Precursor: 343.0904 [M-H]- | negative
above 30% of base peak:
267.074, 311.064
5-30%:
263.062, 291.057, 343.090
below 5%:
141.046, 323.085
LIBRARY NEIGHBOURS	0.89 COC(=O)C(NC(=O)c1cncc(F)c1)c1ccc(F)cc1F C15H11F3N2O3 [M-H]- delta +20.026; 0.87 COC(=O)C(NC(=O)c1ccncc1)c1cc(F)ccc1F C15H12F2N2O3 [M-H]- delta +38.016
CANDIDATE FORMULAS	C18H14F2N2O3 (+1.2 ppm), C19H21O2PS (-6.7 ppm), C16H14ClFN6 (+7.1 ppm); 92 CHNOPSFCl formulas within 10 ppm
FORMULA	C18H14F2N2O3
FRAGMENTS	311.064 C17H9F2N2O2-, 291.057 C17H8FN2O2-, 267.074 C16H9F2N2-, 263.062 C16H8FN2O-, 141.046 C9H5N2-
NEUTRAL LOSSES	CH4O (methanol) to 311.064
GROUPS	ester, amide, methoxy, benzene ring, indole, aryl fluoride
NAME	methyl 2-(2,4-difluorophenyl)-2-[(1H-indol-7-yl)formamido]acetate
SMILES	COC(=O)C(NC(=O)c1cccc2cc[nH]c12)c1ccc(F)cc1F
INSTRUMENT	Bruker timsTOF Pro 2
COLLISION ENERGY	20 eV
CCS	178.8
